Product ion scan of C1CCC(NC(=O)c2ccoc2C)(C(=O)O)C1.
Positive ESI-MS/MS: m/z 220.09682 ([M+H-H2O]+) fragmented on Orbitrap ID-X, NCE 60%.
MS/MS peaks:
43.01766[8%] <C2H3O+>
53.03830[3%] <C4H5+>
89.03821[6%]
90.04611[2%]
109.02797[100%] <C6H5O2+>
